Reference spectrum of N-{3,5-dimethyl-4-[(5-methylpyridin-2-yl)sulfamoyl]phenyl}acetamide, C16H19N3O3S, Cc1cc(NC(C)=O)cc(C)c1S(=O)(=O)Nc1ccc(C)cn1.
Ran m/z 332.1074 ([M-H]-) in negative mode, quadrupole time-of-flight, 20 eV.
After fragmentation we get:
> 268.146 : 100
> 332.108 : 97
> 162.093 : 50
> 149.073 : 12
> 170.016 : 4
> 252.151 : 2
Ion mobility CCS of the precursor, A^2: 178.2
